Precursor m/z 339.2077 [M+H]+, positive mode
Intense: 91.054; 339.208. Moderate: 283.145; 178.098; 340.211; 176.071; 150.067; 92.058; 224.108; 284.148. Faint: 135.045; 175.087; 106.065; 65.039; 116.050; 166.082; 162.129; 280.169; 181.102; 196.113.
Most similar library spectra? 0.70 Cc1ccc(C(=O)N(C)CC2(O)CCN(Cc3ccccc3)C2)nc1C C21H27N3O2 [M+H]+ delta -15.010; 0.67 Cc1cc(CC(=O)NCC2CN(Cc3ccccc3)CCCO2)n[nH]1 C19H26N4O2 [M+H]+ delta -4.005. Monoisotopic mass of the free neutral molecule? 338.1994. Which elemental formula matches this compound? C21H26N2O2. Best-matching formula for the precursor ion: C21H27N2O2+. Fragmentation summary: 283.145 C17H19N2O2+; 224.108 C15H14NO+; 176.071 C10H10NO2+; 175.087 C10H11N2O+; 91.054 C7H7+. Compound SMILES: CCC(C)N(Cc1ccccc1)C(=O)c1ccc(CNC(C)=O)cc1. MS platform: Bruker timsTOF Pro 2. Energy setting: stepped 20/40/60 eV. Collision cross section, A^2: 184.9.
